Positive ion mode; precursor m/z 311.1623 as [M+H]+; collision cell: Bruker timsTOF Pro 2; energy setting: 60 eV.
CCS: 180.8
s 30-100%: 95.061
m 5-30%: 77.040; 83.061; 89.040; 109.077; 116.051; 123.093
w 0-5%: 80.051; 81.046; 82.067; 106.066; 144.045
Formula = C16H18N6O
Smiles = Cc1cc(CC(C)NC(=O)c2cn(-c3ccccc3)nn2)n[nH]1
